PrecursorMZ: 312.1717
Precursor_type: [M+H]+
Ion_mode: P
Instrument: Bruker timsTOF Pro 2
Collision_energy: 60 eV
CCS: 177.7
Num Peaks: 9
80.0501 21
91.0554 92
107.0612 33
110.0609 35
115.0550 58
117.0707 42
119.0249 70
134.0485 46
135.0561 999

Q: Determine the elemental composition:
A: C18H21N3O2
Q: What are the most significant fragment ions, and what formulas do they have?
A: 135.0561 C7H7N2O+; 119.0249 C6H3N2O+; 91.0554 C7H7+
Q: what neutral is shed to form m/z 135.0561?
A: C11H15NO
Q: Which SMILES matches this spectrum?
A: Cc1cc(NC(=O)N2CCOC(Cc3ccccc3)C2)ccn1
